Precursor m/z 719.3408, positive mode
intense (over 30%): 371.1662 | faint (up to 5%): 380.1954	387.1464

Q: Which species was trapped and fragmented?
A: [2M+Na]+
Q: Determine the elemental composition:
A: C18H22F2N4O
Q: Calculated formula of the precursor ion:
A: C36H44F4N8NaO2+
Q: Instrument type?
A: Bruker timsTOF Pro 2
Q: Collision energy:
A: 20/40/60 eV combined
Q: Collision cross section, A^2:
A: 283.0
